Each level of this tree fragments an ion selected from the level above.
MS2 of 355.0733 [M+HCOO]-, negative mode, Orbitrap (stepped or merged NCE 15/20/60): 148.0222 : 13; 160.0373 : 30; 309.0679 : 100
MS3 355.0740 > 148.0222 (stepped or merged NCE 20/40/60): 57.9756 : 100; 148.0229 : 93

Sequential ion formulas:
C16H14F3N2O2S- -(C8H8F3NO2)-> C8H6NS-
Predicted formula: C15H13F3N2S
Structure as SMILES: FC(F)(F)c1cccc(NC(=S)NCc2ccccc2)c1
Name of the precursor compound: N-benzyl-N'-[3-(trifluoromethyl)phenyl]thiourea
